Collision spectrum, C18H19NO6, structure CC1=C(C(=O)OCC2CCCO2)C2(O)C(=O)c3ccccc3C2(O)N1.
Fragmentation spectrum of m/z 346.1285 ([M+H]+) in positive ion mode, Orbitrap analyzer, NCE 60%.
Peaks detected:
42.034 51
43.018 26
84.044 999
105.033 399
115.054 36
129.033 61
131.049 37
143.049 59
144.080 61
145.064 23
155.049 78
157.028 73
171.044 212
172.076 109
173.060 26
183.044 81
188.070 193
198.055 53
200.070 97
